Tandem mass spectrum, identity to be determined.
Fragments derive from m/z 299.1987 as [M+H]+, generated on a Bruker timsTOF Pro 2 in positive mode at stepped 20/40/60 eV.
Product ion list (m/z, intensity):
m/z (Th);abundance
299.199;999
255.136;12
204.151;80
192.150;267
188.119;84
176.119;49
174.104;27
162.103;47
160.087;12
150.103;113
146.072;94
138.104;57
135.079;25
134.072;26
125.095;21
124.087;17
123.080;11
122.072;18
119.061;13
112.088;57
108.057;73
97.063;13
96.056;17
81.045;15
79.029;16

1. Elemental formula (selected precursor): C16H23N6+
2. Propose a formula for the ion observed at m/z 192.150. C11H18N3+
3. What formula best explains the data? C16H22N6
4. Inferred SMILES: CC(C)c1n[nH]c(C2CN(c3cnccn3)CC2C2CC2)n1
